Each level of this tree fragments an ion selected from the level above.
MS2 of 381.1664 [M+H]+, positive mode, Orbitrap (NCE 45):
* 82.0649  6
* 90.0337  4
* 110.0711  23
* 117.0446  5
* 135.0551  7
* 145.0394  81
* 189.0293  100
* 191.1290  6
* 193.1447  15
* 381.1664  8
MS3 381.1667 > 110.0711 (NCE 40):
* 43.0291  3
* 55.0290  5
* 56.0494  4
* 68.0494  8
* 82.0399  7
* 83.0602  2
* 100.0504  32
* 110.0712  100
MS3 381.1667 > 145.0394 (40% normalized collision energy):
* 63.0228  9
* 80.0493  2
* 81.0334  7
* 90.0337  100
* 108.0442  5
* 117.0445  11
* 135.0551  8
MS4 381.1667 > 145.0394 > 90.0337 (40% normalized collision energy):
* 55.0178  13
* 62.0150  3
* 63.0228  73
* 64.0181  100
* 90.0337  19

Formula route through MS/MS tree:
C19H21N6O3+ -(C14H13N3O3)-> C5H8N3+
C19H21N6O3+ -(C11H16N4O2)-> C8H5N2O+ -(C2HNO)-> C6H4N+
FORMULA: C19H20N6O3
SMILES: c1(=O)[nH]c(-c2cccc(C(=O)N3CCC(c4nnc5n4CCC5)CC3)c2)no1
